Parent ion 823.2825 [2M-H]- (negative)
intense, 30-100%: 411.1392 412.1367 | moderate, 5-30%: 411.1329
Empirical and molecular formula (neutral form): C22H24N2O4S. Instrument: Bruker timsTOF Pro 2. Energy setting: 20 eV. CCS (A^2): 284.0.
